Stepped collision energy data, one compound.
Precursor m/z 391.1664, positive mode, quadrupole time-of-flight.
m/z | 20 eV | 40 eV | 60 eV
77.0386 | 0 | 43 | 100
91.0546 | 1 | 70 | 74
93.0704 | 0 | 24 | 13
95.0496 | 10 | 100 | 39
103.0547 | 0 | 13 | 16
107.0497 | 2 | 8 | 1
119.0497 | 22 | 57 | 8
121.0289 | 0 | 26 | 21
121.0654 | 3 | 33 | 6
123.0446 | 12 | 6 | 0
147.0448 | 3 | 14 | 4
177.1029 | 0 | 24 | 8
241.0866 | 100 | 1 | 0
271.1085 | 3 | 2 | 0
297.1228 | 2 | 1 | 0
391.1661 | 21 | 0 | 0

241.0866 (C15H13O3+) dominates at low energy and 77.0386 (C6H5+) at high energy.
Question: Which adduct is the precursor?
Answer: [M+H]+
Question: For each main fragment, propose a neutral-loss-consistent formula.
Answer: 241.0866 C15H13O3+; 147.0448 C9H7O2+; 123.0446 C7H7O2+; 121.0654 C8H9O+; 121.0289 C7H5O2+; 119.0497 C8H7O+; 103.0547 C8H7+; 95.0496 C6H7O+
Question: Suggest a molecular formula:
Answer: C23H22N2O4
Question: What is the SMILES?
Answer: CC(=O)Nc1ccc(NC(=O)c2ccccc2OCCOc2ccccc2)cc1
